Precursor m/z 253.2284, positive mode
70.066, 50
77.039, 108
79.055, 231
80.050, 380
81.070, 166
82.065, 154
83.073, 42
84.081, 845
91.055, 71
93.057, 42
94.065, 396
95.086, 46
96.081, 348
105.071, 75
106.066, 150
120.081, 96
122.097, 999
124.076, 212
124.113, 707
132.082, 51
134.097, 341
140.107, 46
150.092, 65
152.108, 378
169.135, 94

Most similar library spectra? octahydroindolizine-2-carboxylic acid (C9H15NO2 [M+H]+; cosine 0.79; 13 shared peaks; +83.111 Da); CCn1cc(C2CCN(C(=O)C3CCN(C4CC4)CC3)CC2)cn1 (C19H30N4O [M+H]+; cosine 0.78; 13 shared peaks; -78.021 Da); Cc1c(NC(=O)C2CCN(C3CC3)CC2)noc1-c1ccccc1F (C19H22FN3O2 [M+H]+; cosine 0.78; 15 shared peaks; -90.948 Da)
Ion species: [M+H]+
Give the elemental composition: C15H28N2O
Top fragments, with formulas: 124.113 C8H14N+; 122.097 C8H12N+; 94.065 C6H8N+; 84.081 C5H10N+; 80.050 C5H6N+
Seeing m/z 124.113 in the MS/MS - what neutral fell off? C7H15NO
What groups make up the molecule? amide, tertiary amine, piperidine, pyrrolidine
Proposed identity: N-(3,3-dimethylbutan-2-yl)-octahydroindolizine-2-carboxamide
Any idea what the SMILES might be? CC(NC(=O)C1CC2CCCCN2C1)C(C)(C)C
Which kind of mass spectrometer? Bruker timsTOF Pro 2
Which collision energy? 60 eV
